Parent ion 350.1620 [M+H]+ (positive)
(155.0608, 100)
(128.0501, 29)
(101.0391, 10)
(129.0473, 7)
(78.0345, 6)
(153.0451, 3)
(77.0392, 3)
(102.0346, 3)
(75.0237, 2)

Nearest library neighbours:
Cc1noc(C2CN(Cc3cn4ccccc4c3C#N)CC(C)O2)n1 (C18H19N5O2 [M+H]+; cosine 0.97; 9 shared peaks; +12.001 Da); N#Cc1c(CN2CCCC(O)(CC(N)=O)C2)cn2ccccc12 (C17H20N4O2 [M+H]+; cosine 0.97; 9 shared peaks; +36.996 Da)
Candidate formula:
C19H19N5O2
Formula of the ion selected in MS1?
C19H20N5O2+
What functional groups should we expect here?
tertiary amine, nitrile, pyridine, pyrrolidine
Annotated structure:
Cc1nnc(C23COCC2CN(Cc2cn4ccccc4c2C#N)C3)o1
Instrument:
Bruker timsTOF Pro 2
CE:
60 eV
Collision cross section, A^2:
185.4
